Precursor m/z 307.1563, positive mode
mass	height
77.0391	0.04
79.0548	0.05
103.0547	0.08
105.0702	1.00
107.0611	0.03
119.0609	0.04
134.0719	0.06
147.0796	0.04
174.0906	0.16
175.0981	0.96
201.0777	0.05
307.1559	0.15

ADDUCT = [M+H]+
FORMULA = C18H18N4O
FRAGMENTS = 201.0777 C10H9N4O+, 175.0981 C9H11N4+, 105.0702 C8H9+, 103.0547 C8H7+, 79.0548 C6H7+
SMILES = Cc1nc(-c2cccc(NC(=O)C(C)c3ccccc3)c2)n[nH]1
INSTRUMENT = Bruker timsTOF Pro 2
COLLISION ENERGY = 40 eV
CCS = 182.8
